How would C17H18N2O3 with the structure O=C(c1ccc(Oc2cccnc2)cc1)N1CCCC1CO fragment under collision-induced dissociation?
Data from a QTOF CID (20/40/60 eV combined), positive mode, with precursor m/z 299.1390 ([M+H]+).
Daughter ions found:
198.0556 : 100
115.0549 : 18
141.0580 : 18
299.1399 : 15
142.0652 : 15
84.0811 : 10
170.0603 : 7
78.0340 : 3
121.0290 : 2
